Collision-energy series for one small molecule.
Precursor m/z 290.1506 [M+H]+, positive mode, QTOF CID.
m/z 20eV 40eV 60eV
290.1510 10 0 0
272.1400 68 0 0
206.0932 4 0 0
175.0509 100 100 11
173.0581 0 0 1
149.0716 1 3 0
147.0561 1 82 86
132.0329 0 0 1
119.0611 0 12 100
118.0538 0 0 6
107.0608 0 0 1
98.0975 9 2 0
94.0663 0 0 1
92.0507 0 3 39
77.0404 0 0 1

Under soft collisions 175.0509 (C9H7N2O2+) leads; under hard collisions 119.0611 (C7H7N2+) leads.
{"formula": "C15H19N3O3", "smiles": "CN(CC1(CO)CC1)C(=O)c1ccc2[nH]c(=O)n(C)c2c1"}
